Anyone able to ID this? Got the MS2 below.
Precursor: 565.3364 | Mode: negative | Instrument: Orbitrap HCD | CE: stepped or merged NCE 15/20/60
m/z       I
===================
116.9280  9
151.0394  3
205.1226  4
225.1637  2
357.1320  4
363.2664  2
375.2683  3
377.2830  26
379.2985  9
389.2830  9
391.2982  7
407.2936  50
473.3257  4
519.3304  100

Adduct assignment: [M+HCOO]-
Neutral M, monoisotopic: 520.3400
What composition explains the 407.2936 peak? C28H39O2-
Mass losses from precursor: CH2O2 (formic acid from the adduct) to 519.3304
So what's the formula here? C30H48O7
Anyone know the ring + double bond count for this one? 7
Chemotaxonomic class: Lipids and lipid-like molecules > Prenol lipids > Triterpenoids
Annotated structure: CC1(C)CCC2(C(=O)O)CCC3(C)C(=CCC4C5(C)CC(O)C(O)C(CO)(CO)C5CCC43C)C2C1O
Has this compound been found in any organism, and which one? Poraqueiba guianensis
